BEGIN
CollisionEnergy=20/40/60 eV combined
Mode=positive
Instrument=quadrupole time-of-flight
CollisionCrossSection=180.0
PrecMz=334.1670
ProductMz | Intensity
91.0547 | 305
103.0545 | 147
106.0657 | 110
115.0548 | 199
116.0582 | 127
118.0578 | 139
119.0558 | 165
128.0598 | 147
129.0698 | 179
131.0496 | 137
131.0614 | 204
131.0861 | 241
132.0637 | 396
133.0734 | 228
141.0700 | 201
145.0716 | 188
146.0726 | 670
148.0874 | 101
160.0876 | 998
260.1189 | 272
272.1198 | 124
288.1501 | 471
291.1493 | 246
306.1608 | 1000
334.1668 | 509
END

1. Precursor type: [M+H]+
2. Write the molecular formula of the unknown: C19H19N5O
3. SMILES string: Cc1ccc(-n2nnnc2N2CCC3(C2)OCc2ccccc23)cc1
